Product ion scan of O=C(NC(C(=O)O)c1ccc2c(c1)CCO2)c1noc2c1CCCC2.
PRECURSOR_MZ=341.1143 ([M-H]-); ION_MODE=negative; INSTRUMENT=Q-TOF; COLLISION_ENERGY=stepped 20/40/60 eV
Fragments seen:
MAJOR, over 30%: 144.046 199.052 200.059 297.126. MODERATE, 5 to 30%: 122.061 134.061 135.045 144.033 152.072 161.072 254.119. MINOR, up to 5%: 157.053.
